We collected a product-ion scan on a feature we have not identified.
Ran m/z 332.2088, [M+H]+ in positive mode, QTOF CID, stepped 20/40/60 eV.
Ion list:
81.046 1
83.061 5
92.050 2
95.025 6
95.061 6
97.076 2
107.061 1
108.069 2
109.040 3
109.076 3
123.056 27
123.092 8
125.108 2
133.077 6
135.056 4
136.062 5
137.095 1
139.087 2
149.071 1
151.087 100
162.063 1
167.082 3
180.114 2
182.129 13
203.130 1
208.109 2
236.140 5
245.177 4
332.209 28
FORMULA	C17H25N5O2
SMILES	CCn1cc(C2CN(C(=O)c3c(C)n[nH]c3C(C)C)CCO2)cn1
NAME	2-(1-ethyl-1H-pyrazol-4-yl)-4-[3-methyl-5-(propan-2-yl)-1H-pyrazole-4-carbonyl]morpholine
